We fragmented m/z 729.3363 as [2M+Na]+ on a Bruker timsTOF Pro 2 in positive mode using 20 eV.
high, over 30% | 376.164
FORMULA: C20H23N3O3
RDBE: 11
